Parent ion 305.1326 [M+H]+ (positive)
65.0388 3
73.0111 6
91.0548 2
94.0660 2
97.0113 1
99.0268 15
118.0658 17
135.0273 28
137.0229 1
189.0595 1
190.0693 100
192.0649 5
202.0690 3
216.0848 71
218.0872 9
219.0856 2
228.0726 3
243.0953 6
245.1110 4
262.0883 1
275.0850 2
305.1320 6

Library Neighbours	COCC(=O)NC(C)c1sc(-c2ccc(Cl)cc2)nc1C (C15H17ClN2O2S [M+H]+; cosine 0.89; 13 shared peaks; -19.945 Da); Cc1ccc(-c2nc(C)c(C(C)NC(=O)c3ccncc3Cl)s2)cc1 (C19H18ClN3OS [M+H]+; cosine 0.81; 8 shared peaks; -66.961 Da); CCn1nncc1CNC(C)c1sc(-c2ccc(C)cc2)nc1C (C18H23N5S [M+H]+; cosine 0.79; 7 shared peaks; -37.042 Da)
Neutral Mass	304.1245
Formula	C16H20N2O2S
Precursor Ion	C16H21N2O2S+
Smiles	COCC(=O)NC(C)c1sc(-c2ccc(C)cc2)nc1C
Instrument	Bruker timsTOF Pro 2
Collision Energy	40 eV
Ccs	176.1
